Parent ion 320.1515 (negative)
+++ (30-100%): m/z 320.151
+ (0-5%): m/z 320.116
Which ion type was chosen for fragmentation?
[M-H]-
Which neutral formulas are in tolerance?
C14H24FNO6 (0.0 ppm), C10H20F5N5O (-0.1 ppm), C18H19N5O (-0.6 ppm), C10H21ClFN9 (-1.5 ppm), C15H28FNOS2 (-2.7 ppm); 12 CHNOPSFCl formulas within 5 ppm
What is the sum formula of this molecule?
C18H19N5O
Instrument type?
Orbitrap ID-X
Collision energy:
NCE 20%
